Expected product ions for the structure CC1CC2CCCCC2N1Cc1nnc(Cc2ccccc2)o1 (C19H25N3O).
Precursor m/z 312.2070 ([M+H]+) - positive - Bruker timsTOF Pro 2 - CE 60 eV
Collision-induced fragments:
81.0699 100 C6H9+
152.1441 87 C10H18N+
109.1016 37 C8H13+
67.0544 28 C5H7+
79.0543 24 C6H7+
123.1170 13 C9H15+
95.0858 7 C7H11+
77.0385 4 C6H5+
65.0384 3 C5H5+
93.0699 3 C7H9+
107.0862 2 C8H11+
